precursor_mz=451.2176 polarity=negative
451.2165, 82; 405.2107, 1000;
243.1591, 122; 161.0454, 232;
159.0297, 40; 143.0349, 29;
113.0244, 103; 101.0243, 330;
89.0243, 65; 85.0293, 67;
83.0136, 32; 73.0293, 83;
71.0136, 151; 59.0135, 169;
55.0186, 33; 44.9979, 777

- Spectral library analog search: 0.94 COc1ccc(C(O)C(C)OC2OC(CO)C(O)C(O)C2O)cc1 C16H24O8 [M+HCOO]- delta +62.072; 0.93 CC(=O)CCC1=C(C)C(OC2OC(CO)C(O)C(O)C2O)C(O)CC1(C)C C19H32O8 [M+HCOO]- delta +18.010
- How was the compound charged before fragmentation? [M+HCOO]-
- Monoisotopic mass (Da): 406.2203
- Formula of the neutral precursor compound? C19H34O9
- Formula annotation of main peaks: 405.2107 C19H33O9-, 101.0243 C4H5O3-, 44.9979 CHO2-
- What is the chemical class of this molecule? Prenol lipids / Terpene glycosides
- Assigned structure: CC(O)C=CC1(O)C(C)C(O)C(OC2OC(CO)C(O)C(O)C2O)CC1(C)C
- Title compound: 2,4-Dihydroxy-4-[(1E)-3-hydroxy-1-buten-1-yl]-3,5,5-trimethylcyclohexyl beta-D-glucopyranoside
- Instrument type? Orbitrap ID-X
- Energy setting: stepped or merged NCE 20/30/60
